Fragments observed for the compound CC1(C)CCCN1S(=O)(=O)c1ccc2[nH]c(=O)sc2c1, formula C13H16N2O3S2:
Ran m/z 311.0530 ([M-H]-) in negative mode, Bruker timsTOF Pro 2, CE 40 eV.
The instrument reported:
peak_mz	norm. int.
105.989	23
148.994	1000
164.989	84
212.957	57
311.054	60
